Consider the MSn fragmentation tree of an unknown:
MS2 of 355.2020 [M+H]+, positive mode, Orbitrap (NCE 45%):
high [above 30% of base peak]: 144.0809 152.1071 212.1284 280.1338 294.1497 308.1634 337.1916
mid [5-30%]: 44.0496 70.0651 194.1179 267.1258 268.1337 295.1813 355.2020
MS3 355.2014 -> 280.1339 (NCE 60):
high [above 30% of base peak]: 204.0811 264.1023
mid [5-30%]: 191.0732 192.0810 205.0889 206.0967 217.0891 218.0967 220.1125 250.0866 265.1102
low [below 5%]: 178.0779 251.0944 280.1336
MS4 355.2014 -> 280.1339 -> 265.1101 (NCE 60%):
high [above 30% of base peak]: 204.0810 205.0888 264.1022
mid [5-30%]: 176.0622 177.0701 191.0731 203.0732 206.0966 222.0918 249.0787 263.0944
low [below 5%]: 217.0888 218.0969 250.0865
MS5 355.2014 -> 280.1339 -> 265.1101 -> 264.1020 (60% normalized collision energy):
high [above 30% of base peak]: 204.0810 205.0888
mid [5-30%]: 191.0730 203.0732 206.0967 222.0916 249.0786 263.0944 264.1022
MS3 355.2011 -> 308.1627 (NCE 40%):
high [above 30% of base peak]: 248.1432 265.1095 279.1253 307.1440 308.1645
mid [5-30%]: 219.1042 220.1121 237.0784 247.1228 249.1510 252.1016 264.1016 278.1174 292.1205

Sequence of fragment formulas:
C21H27N2O3+ -(C3H9NO)-> C18H18NO2+ -(CH3)-> C17H15NO2+ -(H)-> C17H14NO2+
C21H27N2O3+ -(CH5NO)-> C20H22NO2+
{"formula": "C21H26N2O3", "class": "Eburnan-type alkaloids", "smiles": "CCC12CCCN3CCc4c(n(c5ccccc45)C(O)(C(=O)OC)C1)C32", "name": "vincamine"}
